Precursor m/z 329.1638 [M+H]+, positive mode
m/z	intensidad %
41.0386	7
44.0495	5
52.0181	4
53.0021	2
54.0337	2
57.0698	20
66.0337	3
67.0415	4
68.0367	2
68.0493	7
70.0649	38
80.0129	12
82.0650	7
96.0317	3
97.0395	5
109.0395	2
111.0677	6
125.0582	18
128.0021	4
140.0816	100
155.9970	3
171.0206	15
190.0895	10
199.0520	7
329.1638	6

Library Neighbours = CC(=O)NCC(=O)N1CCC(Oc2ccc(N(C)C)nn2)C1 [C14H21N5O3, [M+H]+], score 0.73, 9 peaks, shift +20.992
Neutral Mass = 328.1569
Formula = C14H24N4O3S
Fragments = 140.0816 C6H10N3O+, 125.0582 C5H7N3O+, 80.0129 C4H2NO+, 70.0649 C4H8N+, 57.0698 C4H9+
Smiles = CCCCS(=O)(=O)N1CCC(Oc2ccc(N(C)C)nn2)C1
Instrument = Orbitrap ID-X, MSn scans merged into one pseudo-MS2
Collision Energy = merged NCE 20/30/40/60
